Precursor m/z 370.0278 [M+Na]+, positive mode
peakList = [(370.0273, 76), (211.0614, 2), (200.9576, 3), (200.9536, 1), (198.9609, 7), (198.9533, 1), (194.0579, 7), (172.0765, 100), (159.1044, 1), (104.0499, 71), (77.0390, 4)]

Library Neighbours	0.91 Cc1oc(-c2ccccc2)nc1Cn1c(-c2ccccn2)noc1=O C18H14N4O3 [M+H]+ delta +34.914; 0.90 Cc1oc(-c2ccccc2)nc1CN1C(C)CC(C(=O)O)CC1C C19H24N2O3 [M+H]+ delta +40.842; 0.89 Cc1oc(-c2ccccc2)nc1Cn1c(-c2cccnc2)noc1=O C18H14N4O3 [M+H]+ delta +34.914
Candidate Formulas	C17H14ClNO3S (+0.8 ppm), C11H17F3NO2PS2 (-1.3 ppm), C11H16ClF2NO5S (-5.8 ppm); 113 CHNOPSFCl formulas within 10 ppm
Formula	C17H14ClNO3S
Diagnostic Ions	77.0390 = phenyl
Smiles	Cc1oc(-c2ccccc2)nc1CS(=O)(=O)c1cccc(Cl)c1
Name	4-[(3-chlorobenzenesulfonyl)methyl]-5-methyl-2-phenyl-1,3-oxazole
Instrument	Bruker timsTOF Pro 2
Collision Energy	20/40/60 eV combined
Ccs	188.0
